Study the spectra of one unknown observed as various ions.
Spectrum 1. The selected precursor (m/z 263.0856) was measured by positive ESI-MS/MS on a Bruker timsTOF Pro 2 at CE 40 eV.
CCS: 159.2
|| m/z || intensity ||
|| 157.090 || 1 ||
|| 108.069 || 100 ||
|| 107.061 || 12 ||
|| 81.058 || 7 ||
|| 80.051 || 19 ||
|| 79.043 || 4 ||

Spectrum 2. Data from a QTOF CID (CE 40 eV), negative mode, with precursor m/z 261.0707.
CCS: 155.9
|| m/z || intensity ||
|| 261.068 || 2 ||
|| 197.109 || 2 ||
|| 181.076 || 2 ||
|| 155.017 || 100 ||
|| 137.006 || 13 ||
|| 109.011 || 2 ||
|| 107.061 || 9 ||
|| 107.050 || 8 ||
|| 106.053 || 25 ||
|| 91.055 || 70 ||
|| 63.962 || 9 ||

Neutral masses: 262.0783 from 263.0856 as [M+H]+; 262.0780 from 261.0707 as [M-H]-.
formula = C13H14N2O2S
fragments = from the [M+H]+ precursor, 108.069 C6H8N2+, 107.061 C6H7N2+, 80.051 C5H6N+, 79.043 C5H5N+
smiles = Cc1ccncc1NS(=O)(=O)c1ccccc1C
name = 2-methyl-N-(4-methylpyridin-3-yl)benzene-1-sulfonamide
